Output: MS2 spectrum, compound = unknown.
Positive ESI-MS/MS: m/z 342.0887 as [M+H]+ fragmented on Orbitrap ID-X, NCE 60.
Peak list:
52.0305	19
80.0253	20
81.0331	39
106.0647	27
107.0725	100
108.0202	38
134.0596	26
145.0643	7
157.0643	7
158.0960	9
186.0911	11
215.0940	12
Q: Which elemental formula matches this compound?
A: C19H16ClNO3
Q: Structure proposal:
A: c1(OCc2ccc(C(=O)N(C)c3ccccc3)o2)ccccc1Cl
